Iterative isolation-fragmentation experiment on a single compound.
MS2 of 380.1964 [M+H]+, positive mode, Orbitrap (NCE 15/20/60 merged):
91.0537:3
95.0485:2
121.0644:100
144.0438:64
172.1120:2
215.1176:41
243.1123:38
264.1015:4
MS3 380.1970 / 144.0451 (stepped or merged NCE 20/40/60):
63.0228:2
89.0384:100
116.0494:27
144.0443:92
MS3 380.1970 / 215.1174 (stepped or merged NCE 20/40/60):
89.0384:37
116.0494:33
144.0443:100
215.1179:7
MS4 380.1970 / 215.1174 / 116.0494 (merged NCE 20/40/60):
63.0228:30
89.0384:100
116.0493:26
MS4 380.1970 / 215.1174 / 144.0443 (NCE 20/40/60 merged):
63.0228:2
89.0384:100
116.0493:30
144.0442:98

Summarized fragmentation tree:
C22H26N3O3+, minus C13H20N2O2 gives C9H6NO+
C22H26N3O3+, minus C9H11NO2 gives C13H15N2O+, minus C5H9NO gives C8H6N+
C22H26N3O3+, minus C9H11NO2 gives C13H15N2O+, minus C4H9N gives C9H6NO+
1. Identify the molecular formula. C22H25N3O3
2. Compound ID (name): EiM08-08769
3. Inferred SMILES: COc1ccc(CNC(=O)C(NC(=O)c2cc3ccccc3[nH]2)C(C)C)cc1
